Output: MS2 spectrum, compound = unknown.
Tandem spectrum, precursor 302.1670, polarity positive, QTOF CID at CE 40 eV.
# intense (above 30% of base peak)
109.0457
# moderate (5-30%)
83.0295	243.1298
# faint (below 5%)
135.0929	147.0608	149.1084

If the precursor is [M+H]+, then M = 302.1670 - 1.0073 = 301.1597 Da.
Mass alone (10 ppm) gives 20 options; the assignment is C17H20FN3O, error +2.3 ppm, RDBE 9.
Top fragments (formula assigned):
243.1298 C15H16FN2+, loss of C2H5NO
109.0457 C7H6F+, loss of C10H15N3O; fluorobenzyl
Structure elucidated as Cc1nn(Cc2cccc(F)c2)c(C)c1C1CCCC(=O)N1; its formula is C17H20FN3O.
